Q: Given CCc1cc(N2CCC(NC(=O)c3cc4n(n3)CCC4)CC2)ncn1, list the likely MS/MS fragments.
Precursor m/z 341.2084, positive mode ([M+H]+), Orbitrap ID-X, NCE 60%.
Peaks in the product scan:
67.054, 58 = C5H7+; 134.071, 102 = C7H8N3+; 135.055, 430 = C7H7N2O+; 136.087, 999 = C7H10N3+; 153.066, 809; 162.103, 189 = C9H12N3+; 190.134, 161 = C11H16N3+; 233.140, 52 = C12H17N4O+
